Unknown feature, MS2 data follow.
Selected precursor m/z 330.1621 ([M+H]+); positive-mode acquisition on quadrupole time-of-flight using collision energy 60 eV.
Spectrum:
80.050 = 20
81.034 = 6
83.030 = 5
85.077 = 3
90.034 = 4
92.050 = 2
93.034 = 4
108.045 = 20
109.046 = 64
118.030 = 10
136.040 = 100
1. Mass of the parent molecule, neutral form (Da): 329.1540
2. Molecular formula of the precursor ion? C18H21FN3O2+
3. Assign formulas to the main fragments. 136.040 C7H6NO2+; 109.046 C7H6F+; 85.077 C4H9N2+
4. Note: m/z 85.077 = C4H9N2+
5. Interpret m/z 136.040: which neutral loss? C11H15FN2
6. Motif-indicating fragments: 109.046 = fluorobenzyl
7. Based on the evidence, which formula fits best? C18H20FN3O2
8. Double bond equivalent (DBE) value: 10
9. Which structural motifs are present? amide; tertiary amine; benzene ring; pyridine; piperazine; aryl fluoride
10. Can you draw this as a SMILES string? Cc1cc(=O)[nH]cc1C(=O)N1CCN(Cc2cccc(F)c2)CC1
